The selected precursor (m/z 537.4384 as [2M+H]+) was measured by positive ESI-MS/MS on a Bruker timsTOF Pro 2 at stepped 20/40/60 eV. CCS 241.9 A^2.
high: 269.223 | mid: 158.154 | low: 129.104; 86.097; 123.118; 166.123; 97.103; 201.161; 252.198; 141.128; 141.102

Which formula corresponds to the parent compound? C15H28N2O2. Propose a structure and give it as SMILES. CC1CC1CNC(=O)NCC1CCOC1C(C)(C)C.
